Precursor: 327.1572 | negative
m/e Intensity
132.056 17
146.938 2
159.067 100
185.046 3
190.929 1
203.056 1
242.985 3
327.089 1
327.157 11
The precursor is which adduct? [M-H]-. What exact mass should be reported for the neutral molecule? 328.1648. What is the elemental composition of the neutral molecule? C16H20N6O2. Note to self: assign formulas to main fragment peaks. 185.046 C9H5N4O-, 159.067 C8H7N4-. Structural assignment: CN1CC(CCNC(=O)Nc2cnn(-c3ccncc3)c2)CC1=O. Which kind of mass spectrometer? Orbitrap ID-X. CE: NCE 20%.
